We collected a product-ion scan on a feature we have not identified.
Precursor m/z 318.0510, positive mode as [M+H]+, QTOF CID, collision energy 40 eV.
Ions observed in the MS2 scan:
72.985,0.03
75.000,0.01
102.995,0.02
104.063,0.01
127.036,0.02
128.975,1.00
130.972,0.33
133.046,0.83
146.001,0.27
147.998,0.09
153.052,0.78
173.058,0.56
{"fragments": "173.058 C9H8F3+, 146.001 C5H5ClNO2+, 128.975 C5H2ClO2+", "formula": "C14H11ClF3NO2", "smiles": "CC(NC(=O)c1ccc(Cl)o1)c1ccc(C(F)(F)F)cc1"}
